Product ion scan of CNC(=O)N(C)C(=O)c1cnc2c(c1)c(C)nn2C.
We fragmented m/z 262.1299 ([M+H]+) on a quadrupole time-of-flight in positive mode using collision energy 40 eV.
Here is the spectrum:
ABUNDANT, > 30 %: m/z 205.1093, 176.0827, 174.0676, 164.0824, 148.0879, 146.0720
LESS ABUNDANT, 5–30 %: m/z 203.0937, 192.0774, 187.0988, 133.0648, 119.0615, 107.0614, 78.0350
LOW ABUNDANCE, ≤ 5 %: m/z 172.0756, 149.0592, 131.0612, 120.0814, 105.0461, 92.0509, 80.0506
